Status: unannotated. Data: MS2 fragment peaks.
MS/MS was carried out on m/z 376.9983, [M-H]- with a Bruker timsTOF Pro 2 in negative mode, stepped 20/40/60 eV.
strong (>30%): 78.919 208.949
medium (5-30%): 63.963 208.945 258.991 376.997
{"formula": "C13H16BrFN2O3S", "smiles": "O=C(CN1CCS(=O)(=O)CC1)NCc1cc(Br)ccc1F"}
